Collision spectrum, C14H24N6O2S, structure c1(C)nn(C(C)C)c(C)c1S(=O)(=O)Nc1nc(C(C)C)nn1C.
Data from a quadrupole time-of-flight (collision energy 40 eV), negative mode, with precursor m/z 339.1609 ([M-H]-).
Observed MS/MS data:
94.054:12 95.062:23 110.049:6 110.072:9 137.084:15 137.109:8 138.091:100 158.016:44 297.114:67 323.129:11 339.160:51
